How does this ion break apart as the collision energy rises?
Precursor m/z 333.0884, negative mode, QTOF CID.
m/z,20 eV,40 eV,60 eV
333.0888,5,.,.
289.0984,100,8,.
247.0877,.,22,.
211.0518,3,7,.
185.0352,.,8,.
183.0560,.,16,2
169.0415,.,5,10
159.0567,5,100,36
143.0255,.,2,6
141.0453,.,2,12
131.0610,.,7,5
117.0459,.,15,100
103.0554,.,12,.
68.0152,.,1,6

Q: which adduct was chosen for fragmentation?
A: [M-H]-
Q: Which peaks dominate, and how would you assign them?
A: 289.0984 C18H13N2O2-; 183.0560 C11H7N2O-; 159.0567 C9H7N2O-; 141.0453 C9H5N2-; 103.0554 C8H7-
Q: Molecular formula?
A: C19H14N2O4
Q: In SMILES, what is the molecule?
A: O=C1OC(C(=O)Nc2cccc(-c3ncco3)c2)Cc2ccccc21
Q: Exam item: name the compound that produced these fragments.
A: N-[3-(1,3-oxazol-2-yl)phenyl]-1-oxo-3,4-dihydro-1H-2-benzopyran-3-carboxamide
